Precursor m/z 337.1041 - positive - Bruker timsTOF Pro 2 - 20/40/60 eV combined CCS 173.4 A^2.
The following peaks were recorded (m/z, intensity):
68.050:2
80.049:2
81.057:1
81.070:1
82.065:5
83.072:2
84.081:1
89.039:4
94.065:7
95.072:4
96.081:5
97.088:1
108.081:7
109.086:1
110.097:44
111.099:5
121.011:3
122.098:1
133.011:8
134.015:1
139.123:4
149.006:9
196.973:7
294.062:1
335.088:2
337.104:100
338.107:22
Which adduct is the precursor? [M+H]+
Mass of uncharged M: 336.0966
Formulas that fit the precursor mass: C16H20N2O2S2 (+0.6 ppm), C16H17FN2O3S (+7.2 ppm), C27H12 (+8.7 ppm); 94 CHNOPSFCl formulas within 10 ppm
Chemical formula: C16H20N2O2S2
Major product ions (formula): 196.973 C8H5O2S2+, 133.011 C8H5S+, 110.097 C7H12N+, 108.081 C7H10N+, 96.081 C6H10N+, 95.072 C6H9N+, 94.065 C6H8N+, 82.065 C5H8N+
Give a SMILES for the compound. CN1CCC2CN(S(=O)(=O)c3csc4ccccc34)CC2C1
Compound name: rac-(3aR,7aR)-2-(1-benzothiophene-3-sulfonyl)-5-methyl-octahydro-1H-pyrrolo[3,4-c]pyridine
